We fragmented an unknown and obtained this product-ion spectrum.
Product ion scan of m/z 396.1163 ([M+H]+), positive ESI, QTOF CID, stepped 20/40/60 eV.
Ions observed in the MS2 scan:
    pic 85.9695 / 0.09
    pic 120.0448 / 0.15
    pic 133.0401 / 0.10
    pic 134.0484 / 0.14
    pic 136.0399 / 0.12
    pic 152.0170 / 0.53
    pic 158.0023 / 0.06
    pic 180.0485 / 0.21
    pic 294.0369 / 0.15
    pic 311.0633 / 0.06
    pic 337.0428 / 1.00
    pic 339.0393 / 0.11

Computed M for [M+H]+: 396.1163 - 1.0073 = 395.1090
Within 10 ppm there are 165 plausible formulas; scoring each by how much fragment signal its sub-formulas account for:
C14H21ClF2N5O2P +0.2 ppm, 96%
C14H15F2N9OS +0.5 ppm, 96%
C16H21N5O3S2 +1.1 ppm, 96%
Parsimony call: C16H21N5O3S2 (+1.1 ppm, RDBE 9) beats C14H15F2N9OS, which covers the fragments equally but needs more heteroatom kinds.
Given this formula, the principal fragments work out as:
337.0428 C13H13N4O3S2+, loss of C3H9N
311.0633 C12H15N4O2S2+, loss of C4H7NO
294.0369 C12H12N3O2S2+, loss of C4H10N2O
120.0448 C7H6NO+, loss of C9H16N4O2S2
85.9695 C2NOS+, loss of C14H22N4O2S
Which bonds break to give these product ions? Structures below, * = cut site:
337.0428 *C(=O)NC(=O)CSc1nnc(Nc2ccccc2OCC)s1
311.0633 *NC(=O)CSc1nnc(Nc2ccccc2OCC)s1
294.0369 *C(=O)CSc1nnc(Nc2ccccc2OCC)s1
120.0448 *COc1ccccc1N*
ID: CCOc1ccccc1Nc1nnc(SCC(=O)NC(=O)NC(C)C)s1  FORMULA: C16H21N5O3S2
